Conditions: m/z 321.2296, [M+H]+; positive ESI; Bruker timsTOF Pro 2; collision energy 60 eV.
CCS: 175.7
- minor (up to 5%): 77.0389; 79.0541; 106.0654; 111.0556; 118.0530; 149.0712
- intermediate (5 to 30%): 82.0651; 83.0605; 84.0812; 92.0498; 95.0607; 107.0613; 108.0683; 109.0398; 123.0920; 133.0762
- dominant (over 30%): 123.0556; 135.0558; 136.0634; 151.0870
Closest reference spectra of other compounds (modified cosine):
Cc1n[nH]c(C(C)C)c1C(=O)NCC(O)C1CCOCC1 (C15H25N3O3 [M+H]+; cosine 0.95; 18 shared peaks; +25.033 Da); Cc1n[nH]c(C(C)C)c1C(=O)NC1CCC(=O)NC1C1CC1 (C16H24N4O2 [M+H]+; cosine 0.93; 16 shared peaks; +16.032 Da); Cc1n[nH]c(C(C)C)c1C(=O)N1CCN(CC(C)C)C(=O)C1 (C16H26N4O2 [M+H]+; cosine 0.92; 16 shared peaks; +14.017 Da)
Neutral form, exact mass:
320.2212
Formulas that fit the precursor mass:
C14H29FN4O3 (-0.1 ppm), C17H28N4O2 (+3.4 ppm), C17H36OS2 (+4.9 ppm), C12H29ClN8 (+6.1 ppm), C14H32N4O2S (-7.1 ppm); 12 CHNOPSFCl formulas within 10 ppm
Chemical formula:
C17H28N4O2
What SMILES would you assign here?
Cc1n[nH]c(C(C)C)c1C(=O)N1CCC(N2CCOCC2)C1C
